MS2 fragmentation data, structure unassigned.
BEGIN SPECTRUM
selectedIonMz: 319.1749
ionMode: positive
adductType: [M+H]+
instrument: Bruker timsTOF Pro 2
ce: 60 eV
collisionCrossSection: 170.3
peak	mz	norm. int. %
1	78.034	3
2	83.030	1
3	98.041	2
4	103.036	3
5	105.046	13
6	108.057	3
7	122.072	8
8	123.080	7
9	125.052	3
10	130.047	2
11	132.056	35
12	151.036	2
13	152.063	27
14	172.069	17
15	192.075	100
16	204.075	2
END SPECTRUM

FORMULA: C14H21F3N4O
SMILES: CCCCC(=O)N(C)Cc1nnc2n1CCCC2C(F)(F)F
NAME: N-methyl-N-{[8-(trifluoromethyl)-5H,6H,7H,8H-[1,2,4]triazolo[4,3-a]pyridin-3-yl]methyl}pentanamide
